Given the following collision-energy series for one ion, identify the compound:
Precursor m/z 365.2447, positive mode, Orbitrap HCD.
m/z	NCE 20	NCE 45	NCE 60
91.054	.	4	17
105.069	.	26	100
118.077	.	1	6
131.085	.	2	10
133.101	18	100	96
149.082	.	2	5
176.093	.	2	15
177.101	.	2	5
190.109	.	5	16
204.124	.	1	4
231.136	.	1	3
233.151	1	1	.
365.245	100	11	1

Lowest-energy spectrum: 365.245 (C21H29N6+) on top. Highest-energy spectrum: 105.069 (C8H9+) on top.
{"adduct": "[M+H]+", "formula": "C21H28N6", "smiles": "CCc1nnc2cc(N3CCN(Cc4ccc(C(C)C)cc4)CC3)cnn12"}
